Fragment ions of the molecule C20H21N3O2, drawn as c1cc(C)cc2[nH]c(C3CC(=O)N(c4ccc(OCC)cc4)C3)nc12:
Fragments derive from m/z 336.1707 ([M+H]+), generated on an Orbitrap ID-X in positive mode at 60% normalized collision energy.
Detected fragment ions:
major (30-100%): 150.091 [C9H12NO+] 122.060 [C7H8NO+] | moderate (5-30%): 187.086 [C11H11N2O+] 159.091 [C10H11N2+] 145.076 [C9H9N2+] 94.041 | minor (0-5%): 95.049 [C6H7O+]
